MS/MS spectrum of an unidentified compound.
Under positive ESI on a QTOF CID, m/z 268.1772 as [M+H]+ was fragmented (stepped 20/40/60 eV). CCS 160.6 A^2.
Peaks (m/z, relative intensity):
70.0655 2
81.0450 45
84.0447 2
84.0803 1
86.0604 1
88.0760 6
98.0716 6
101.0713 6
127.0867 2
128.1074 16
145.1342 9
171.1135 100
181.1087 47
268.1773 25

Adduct [M+H]+ -> M = 268.1772 - 1.0073 = 267.1699 Da
My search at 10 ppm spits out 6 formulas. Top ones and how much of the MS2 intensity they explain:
C12H21N5O2 +1.5 ppm, 100%
C7H22ClN9 +4.7 ppm, 33%
C10H26N3O3P -4.7 ppm, 36%
Consensus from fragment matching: C12H21N5O2 (+1.5 ppm error, RDBE 5).
Main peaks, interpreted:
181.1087 C8H13N4O+, loss of morpholine (C4H9NO)
171.1135 C8H15N2O2+, loss of C4H7N3
145.1342 C7H17N2O+, loss of C5H5N3O
128.1074 C7H14NO+, loss of C5H8N4O
81.0450 C4H5N2+, loss of C8H17N3O2
Annotation: CC(CNC(=O)NCc1cc[nH]n1)N1CCOCC1, C12H21N5O2
